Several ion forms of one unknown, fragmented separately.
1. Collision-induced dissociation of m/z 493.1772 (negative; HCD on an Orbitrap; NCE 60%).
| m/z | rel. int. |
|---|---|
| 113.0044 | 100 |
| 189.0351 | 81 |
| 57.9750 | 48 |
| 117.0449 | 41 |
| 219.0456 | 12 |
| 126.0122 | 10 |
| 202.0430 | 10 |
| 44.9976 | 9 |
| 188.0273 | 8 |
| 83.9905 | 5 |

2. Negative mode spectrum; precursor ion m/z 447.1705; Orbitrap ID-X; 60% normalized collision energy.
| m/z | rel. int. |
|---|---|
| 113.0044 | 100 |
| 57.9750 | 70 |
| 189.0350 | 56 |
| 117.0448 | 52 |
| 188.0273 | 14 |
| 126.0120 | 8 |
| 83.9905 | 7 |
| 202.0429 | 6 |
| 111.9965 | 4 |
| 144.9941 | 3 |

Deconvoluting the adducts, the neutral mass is 448.1790 from 493.1772 as [M+HCOO]-, 448.1778 from 447.1705 as [M-H]-.
What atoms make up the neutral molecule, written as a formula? C22H24N8OS
Peak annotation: from the [M-H]- precursor, 202.0429 C10H8N3S-; 188.0273 C9H6N3S-; 126.0120 C4H4N3S-
SMILES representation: CN(C)c1nc(N)nc(CSc2nnc(CCc3ccccc3O)n2-c2ccccc2)n1
